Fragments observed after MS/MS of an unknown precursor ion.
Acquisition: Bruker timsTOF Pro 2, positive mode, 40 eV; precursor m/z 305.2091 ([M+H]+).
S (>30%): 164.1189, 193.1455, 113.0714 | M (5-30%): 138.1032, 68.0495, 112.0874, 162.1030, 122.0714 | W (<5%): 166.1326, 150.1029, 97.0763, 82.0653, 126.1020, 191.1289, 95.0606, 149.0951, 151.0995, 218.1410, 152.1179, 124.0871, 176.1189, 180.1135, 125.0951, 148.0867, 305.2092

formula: C15H24N6O
smiles: CC(C)c1nc2n(n1)CC(NCc1nnc(C(C)C)o1)CC2
